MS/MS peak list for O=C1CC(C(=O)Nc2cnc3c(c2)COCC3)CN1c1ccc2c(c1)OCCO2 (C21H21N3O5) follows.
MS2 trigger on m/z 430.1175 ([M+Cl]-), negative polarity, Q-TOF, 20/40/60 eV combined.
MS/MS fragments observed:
# +++ > 30 %
203.082, 231.078, 394.140
# ++ 5–30 %
149.072, 173.072
# + ≤ 5 %
134.062
Collision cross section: 279.9
